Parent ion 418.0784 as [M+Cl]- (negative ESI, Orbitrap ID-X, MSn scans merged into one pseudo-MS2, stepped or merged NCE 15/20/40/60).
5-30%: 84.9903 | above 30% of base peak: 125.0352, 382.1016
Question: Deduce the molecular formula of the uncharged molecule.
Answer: C17H16F3N3O4
Question: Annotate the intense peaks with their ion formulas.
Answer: 382.1016 C17H15F3N3O4-, 125.0352 C5H5N2O2-, 84.9903 CF3O-
Question: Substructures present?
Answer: ester; amide; methoxy; benzene ring; pyrazole; trifluoromethyl
Question: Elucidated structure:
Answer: COC(=O)c1cnn(CC(=O)NC2(c3ccc(OC(F)(F)F)cc3)CC2)c1
